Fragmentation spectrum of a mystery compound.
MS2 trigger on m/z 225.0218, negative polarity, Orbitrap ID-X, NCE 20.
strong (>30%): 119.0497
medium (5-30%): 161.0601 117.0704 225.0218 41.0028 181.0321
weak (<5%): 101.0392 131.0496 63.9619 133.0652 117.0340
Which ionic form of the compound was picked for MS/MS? [M-H]-
Neutral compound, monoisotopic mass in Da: 226.0300
Deduce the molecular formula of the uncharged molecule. C10H10O4S
Anyone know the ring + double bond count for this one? 6
In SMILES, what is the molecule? c12ccccc1S(=O)(=O)CC2CC(=O)O
